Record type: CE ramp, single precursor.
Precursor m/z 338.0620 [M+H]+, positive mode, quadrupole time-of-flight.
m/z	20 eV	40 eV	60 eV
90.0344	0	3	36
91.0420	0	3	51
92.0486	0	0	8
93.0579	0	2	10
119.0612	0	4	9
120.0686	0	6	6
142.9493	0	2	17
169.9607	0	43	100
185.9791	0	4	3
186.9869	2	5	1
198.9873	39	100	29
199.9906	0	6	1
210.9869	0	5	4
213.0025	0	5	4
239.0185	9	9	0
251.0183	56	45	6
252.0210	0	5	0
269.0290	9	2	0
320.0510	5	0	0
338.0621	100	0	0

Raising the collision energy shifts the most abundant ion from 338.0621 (C13H17BrN5O+) to 169.9607 (C6H5BrN+).
fragments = 251.0183 C11H12BrN2+, 198.9873 C7H8BrN2+, 169.9607 C6H5BrN+, 93.0579 C6H7N+, 91.0420 C6H5N+, 90.0344 C6H4N+
formula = C13H16BrN5O
smiles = Cc1cc(Br)cnc1N1CCC(O)(Cn2ccnn2)C1
